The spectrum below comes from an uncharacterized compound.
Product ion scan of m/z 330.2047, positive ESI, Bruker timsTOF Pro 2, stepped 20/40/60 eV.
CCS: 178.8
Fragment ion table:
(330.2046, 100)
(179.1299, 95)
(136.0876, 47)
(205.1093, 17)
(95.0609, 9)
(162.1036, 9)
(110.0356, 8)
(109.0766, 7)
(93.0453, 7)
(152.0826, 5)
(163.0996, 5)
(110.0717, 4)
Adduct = [M+H]+
Formula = C16H23N7O
Smiles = Cc1nccc(N2CCN(C(=O)Nc3cnn(C(C)C)c3)CC2)n1
